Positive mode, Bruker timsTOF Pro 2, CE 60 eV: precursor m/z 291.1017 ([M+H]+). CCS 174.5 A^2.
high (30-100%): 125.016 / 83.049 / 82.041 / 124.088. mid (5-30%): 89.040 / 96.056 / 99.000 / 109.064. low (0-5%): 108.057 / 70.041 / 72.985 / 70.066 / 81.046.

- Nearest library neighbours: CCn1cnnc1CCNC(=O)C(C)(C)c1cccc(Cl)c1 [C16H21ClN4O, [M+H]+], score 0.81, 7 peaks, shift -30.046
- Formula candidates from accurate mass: C14H15ClN4O (+3.4 ppm), C8H17ClF2N4O3 (-4.5 ppm), C14H23ClS2 (+5.0 ppm); 45 CHNOPSFCl formulas within 10 ppm
- Formula: C14H15ClN4O
- The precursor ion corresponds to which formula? C14H16ClN4O+
- Fragment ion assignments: 125.016 C7H6Cl+; 124.088 C6H10N3+; 82.041 C3H4N3+
- Best-matching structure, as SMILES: C1CCc2nnc(C(=O)NCc3ccc(Cl)cc3)n2C1
